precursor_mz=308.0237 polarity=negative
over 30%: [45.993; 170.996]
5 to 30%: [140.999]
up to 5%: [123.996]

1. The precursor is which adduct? [M-H]-
2. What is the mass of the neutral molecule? 309.0316
3. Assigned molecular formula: C13H9ClFN3O3
4. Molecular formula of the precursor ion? C13H8ClFN3O3-
5. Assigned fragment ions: 170.996 C6H4ClN2O2-, 45.993 NO2-
6. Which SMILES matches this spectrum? c1cc(F)ccc1NC(=O)Nc1ccc(Cl)c([N+](=O)[O-])c1
7. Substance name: DTHIB
8. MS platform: Orbitrap ID-X, MSn scans merged into one pseudo-MS2
9. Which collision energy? NCE 15/20/40/60 merged
